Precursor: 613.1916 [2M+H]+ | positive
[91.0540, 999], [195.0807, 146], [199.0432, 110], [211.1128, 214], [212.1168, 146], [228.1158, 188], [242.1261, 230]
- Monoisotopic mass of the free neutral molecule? 306.0926
- Neutral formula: C16H18O4S
- Deduce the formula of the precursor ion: C32H37O8S2+
- Which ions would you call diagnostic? 91.0540 = benzyl/tropylium
- Putative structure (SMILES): COc1cc(C)c(S(=O)(=O)Cc2ccccc2)cc1OC
- MS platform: Bruker timsTOF Pro 2
- Which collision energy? 60 eV
- Collision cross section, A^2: 229.5
